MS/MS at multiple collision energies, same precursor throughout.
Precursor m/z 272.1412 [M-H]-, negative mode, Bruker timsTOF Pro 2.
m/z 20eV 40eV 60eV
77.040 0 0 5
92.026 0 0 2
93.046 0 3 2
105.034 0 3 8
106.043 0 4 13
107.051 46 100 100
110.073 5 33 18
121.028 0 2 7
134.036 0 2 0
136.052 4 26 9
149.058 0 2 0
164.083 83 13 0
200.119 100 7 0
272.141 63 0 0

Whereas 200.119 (C12H14N3-) is the most intense fragment under gentle conditions, 107.051 (C7H7O-) prevails under harsh ones.
Fragment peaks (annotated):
200.119 C12H14N3-, 164.083 C8H10N3O-, 136.052 C6H6N3O-, 110.073 C5H8N3-, 107.051 C7H7O-, 106.043 C5H4N3-
Molecular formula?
C15H19N3O2
Inferred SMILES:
CCc1c[nH]nc1NC(=O)C(C)Oc1ccc(C)cc1
Which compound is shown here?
N-(4-ethyl-1H-pyrazol-3-yl)-2-(4-methylphenoxy)propanamide
